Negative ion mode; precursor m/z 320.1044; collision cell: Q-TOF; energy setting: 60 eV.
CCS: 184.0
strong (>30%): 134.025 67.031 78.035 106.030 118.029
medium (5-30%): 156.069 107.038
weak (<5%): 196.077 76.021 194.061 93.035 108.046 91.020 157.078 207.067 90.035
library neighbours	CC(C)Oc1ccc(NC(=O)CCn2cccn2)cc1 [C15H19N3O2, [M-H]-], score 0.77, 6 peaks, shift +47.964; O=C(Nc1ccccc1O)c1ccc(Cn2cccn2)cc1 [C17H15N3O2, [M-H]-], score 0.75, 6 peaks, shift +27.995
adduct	[M-H]-
candidate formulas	C18H15N3O3 (+1.0 ppm), C14H19F3NO2P (+3.5 ppm), C13H16ClN7O (+3.7 ppm), C8H21FN3O7P (+4.9 ppm), C16H12FN7 (-6.7 ppm); 52 CHNOPSFCl formulas within 10 ppm
formula	C18H15N3O3
fragments	196.077 C13H10NO-, 156.069 C10H8N2-, 134.025 C7H4NO2-, 118.029 C7H4NO-, 107.038 C6H5NO-, 106.030 C6H4NO-, 78.035 C5H4N-, 67.031 C3H3N2-
smiles	O=C(Nc1ccc2c(c1)OCO2)c1ccc(Cn2ccnc2)cc1
